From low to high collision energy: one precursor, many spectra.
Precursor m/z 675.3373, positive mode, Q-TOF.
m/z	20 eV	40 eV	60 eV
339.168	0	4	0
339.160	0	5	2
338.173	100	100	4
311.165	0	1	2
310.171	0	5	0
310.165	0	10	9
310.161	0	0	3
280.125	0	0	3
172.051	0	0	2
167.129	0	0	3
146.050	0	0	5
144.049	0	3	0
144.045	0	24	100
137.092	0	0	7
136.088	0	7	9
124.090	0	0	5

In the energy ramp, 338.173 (C17H20N7O+) starts as the base peak and 144.045 (C9H6NO+) ends as it.
Give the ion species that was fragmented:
[2M+H]+
Fragment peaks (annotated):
338.173 C17H20N7O+, 144.045 C9H6NO+
Molecular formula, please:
C17H19N7O
Give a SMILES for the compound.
Cn1c(CN(C)C(=O)c2ccc(-n3ccnn3)cc2)nnc1C1CC1
Known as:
N-[(5-cyclopropyl-4-methyl-4H-1,2,4-triazol-3-yl)methyl]-N-methyl-4-(1H-1,2,3-triazol-1-yl)benzamide
